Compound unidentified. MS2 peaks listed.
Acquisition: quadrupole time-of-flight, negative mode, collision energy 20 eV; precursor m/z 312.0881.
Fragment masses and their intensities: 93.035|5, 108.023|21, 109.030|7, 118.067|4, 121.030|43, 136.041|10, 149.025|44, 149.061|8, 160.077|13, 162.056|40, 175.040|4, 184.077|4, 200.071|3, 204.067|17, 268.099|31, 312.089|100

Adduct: [M-H]-
Formula: C17H15NO5
Smiles: CC1Oc2ccccc2OC1C(=O)Nc1cccc(C(=O)O)c1
